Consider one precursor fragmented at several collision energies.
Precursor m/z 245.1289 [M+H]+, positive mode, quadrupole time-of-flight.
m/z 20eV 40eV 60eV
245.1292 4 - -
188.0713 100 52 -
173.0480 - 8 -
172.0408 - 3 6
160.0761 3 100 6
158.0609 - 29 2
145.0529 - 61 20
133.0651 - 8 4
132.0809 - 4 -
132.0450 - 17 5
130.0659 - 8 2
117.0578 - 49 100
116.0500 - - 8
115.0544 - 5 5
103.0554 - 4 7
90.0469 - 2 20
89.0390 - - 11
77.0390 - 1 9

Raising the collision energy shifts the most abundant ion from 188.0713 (C11H10NO2+) to 117.0578 (C8H7N+).
Q: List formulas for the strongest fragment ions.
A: 188.0713 C11H10NO2+; 160.0761 C10H10NO+; 158.0609 C10H8NO+; 145.0529 C9H7NO+; 132.0450 C8H6NO+; 117.0578 C8H7N+
Q: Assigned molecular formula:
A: C14H16N2O2
Q: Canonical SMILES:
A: COc1ccc2nc(O)c(CNC3CC3)cc2c1
